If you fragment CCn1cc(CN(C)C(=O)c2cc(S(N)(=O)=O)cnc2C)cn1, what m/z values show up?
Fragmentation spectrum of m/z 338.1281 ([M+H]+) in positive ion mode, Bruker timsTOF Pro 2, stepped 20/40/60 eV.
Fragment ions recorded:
81.045;0.25
92.050;0.04
109.077;0.65
118.065;0.04
138.103;0.22
171.023;0.04
199.017;0.24
201.033;0.09
214.098;0.05
295.087;0.08
307.087;0.05
338.129;1.00
Ion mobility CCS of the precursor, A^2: 173.6
